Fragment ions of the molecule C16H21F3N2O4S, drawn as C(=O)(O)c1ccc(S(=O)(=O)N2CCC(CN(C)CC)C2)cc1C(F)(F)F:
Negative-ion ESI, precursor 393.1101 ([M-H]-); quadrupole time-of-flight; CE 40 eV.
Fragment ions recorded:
mz=349.121 | h=89 | assignment=C15H20F3N2O2S-; mz=321.089 | h=8 | assignment=C13H16F3N2O2S-; mz=278.047 | h=7 | assignment=C11H11F3NO2S-; mz=223.999 | h=2 | assignment=C7H5F3NO2S-; mz=208.989 | h=73 | assignment=C7H4F3O2S-; mz=207.982 | h=100 | assignment=C7H3F3O2S-; mz=205.102 | h=8 | assignment=C8H17N2O2S-; mz=177.070 | h=2 | assignment=C6H13N2O2S-; mz=160.014 | h=3 | assignment=C7H3F3O-; mz=145.027 | h=16 | assignment=C7H4F3-; mz=144.020 | h=65 | assignment=C7H3F3-
